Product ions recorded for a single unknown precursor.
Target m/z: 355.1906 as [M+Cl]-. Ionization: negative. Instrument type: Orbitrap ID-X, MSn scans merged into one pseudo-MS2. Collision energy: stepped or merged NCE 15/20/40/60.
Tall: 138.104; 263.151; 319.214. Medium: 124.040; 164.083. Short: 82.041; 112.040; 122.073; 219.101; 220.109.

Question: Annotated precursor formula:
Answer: C17H28ClN4O2-
Question: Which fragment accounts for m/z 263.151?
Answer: C13H19N4O2-
Question: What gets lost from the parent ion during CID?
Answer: ClH (hydrogen chloride) to 319.214
Question: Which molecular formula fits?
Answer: C17H28N4O2
Question: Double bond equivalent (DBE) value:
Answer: 6
Question: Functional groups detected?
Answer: amide; lactam; pyrazole
Question: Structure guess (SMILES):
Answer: CN1CC(C(=O)Nc2cc(C(C)(C)C)nn2C(C)(C)C)CC1=O
